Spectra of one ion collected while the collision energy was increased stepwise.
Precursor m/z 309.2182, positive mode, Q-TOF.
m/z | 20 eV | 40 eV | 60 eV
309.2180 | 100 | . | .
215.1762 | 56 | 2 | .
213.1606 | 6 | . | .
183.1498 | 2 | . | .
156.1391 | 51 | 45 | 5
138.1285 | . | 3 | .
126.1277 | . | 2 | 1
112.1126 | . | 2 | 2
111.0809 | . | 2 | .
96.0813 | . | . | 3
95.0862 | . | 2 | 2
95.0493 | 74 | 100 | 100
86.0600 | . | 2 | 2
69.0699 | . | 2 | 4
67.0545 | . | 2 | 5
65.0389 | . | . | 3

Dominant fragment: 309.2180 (C17H29N2O3+) at low energy, 95.0493 (C6H7O+) at high energy.
Which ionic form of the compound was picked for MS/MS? [M+H]+
Fragment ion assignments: 215.1762 C11H23N2O2+; 156.1391 C9H18NO+; 95.0493 C6H7O+
Neutral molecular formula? C17H28N2O3
Best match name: 2-[3-(hydroxymethyl)-3-propylpyrrolidin-1-yl]-N-methyl-N-[(5-methylfuran-2-yl)methyl]acetamide
Candidate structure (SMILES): CCCC1(CO)CCN(CC(=O)N(C)Cc2ccc(C)o2)C1
